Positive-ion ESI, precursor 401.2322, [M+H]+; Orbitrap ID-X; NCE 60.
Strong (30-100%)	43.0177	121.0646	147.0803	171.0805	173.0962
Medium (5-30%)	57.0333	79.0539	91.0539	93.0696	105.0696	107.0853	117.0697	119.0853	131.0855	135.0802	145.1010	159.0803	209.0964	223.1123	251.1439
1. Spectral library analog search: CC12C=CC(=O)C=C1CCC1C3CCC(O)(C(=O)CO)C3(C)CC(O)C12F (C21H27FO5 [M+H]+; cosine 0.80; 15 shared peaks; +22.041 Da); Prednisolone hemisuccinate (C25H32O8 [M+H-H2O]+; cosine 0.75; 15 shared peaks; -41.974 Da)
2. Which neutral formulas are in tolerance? C24H32O5 (-0.1 ppm), C17H35ClF2N4S (+2.6 ppm), C14H33FN6O4S (-4.7 ppm); 34 CHNOPSFCl formulas within 5 ppm
3. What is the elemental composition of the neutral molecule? C24H32O5
